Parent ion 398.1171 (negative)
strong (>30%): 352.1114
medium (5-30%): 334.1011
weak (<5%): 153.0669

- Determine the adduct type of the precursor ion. [M+HCOO]-
- How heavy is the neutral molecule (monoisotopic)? 353.1187
- Possible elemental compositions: C16H17F2N3O4 (+0.5 ppm), C19H19N3O2S (-2.6 ppm), C12H24F4NO2PS (-3.5 ppm), C13H24ClN3O4S (+3.7 ppm), C9H14F3N9O3 (+4.9 ppm); 42 CHNOPSFCl formulas within 5 ppm
- Which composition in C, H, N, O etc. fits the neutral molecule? C16H17F2N3O4
- Exercise: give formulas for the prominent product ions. 352.1114 C16H16F2N3O4-, 334.1011 C16H14F2N3O3-
- Structure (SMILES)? NC(=O)C1(NC(=O)CN2C(=O)C(F)(F)Oc3ccccc32)CCCC1
- Instrument: Orbitrap ID-X
- Collision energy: NCE 15%
